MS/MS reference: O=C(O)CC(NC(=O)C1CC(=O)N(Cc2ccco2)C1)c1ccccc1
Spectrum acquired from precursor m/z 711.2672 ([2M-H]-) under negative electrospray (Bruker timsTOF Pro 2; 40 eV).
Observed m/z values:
mass/charge	rel. int.	annotation
164.071	2.2	C9H10NO2-
207.079	20.7	C10H11N2O3-
355.131	100.0	C19H19N2O5-
CCS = 253.8
